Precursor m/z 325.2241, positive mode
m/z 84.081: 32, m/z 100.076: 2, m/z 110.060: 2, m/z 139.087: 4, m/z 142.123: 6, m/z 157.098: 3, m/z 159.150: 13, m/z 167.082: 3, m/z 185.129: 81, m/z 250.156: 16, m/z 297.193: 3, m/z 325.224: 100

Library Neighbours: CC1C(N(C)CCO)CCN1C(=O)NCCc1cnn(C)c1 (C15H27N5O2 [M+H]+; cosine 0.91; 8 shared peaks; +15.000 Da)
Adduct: [M+H]+
Candidate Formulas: C9H28N10OS (0.0 ppm), C16H28N4O3 (+2.1 ppm), C11H29ClN8O (+4.7 ppm); 16 CHNOPSFCl formulas within 10 ppm
Formula: C16H28N4O3
Smiles: Cc1noc(C(C)C)c1NC(=O)N1CCC(N(C)CCO)C1C
Instrument: Bruker timsTOF Pro 2
Collision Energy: 20 eV
Ccs: 180.7
